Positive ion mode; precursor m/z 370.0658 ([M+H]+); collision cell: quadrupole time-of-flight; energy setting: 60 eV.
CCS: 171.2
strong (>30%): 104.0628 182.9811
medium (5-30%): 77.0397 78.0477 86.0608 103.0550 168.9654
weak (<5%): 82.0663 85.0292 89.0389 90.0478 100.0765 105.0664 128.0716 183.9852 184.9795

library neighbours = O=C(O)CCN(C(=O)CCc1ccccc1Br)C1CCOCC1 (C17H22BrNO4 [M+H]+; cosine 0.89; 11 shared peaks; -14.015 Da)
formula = C16H20BrNO4
rdbe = 7
name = 2-{4-[3-(2-bromophenyl)butanoyl]morpholin-2-yl}acetic acid
smiles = CC(CC(=O)N1CCOC(CC(=O)O)C1)c1ccccc1Br
